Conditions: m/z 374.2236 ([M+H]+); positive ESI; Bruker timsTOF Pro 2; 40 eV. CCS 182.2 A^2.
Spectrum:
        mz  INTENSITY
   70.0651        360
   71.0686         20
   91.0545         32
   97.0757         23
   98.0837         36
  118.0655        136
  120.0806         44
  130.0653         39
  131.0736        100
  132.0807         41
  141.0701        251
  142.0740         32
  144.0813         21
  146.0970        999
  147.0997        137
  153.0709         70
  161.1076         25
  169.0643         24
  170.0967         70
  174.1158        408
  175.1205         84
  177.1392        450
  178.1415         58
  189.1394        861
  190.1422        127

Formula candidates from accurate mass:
C24H27N3O (+2.4 ppm), C19H33FNO3P (-5.1 ppm), C18H32ClN3O3 (+8.3 ppm); 40 CHNOPSFCl formulas within 10 ppm
Best-fit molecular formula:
C24H27N3O
Annotated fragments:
189.1394 C12H17N2+, 177.1392 C11H17N2+, 174.1158 C11H14N2+, 146.0970 C10H12N+, 70.0651 C4H8N+
Proposed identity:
N-{[2-(4-methylpiperazin-1-yl)phenyl]methyl}-2-(naphthalen-1-yl)acetamide
Can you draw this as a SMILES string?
CN1CCN(c2ccccc2CNC(=O)Cc2cccc3ccccc23)CC1
